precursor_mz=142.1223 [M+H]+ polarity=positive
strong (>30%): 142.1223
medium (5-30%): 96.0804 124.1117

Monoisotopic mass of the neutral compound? 141.1154. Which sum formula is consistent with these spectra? C8H15NO. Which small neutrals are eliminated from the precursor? H2O (water) to 124.1117. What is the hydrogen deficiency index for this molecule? 2. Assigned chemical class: Alkaloids and derivatives / Tropane alkaloids. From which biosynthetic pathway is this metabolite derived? Alkaloids; Ornithine alkaloids. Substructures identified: alcohol, tertiary amine, piperidine, pyrrolidine. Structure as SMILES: C1(O)CC2CCC(C1)N2C. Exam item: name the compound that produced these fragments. Tropine. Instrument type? Orbitrap ID-X. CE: 20% (normalized).
